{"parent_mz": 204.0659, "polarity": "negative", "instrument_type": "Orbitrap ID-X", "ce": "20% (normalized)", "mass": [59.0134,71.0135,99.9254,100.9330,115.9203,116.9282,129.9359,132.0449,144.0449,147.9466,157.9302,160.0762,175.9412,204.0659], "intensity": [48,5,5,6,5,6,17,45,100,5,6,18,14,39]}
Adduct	[M-H]-
Formula	C11H11NO3
Class	Indoles and derivatives
Smiles	O=C(O)CCC1C(=O)Nc2ccccc21
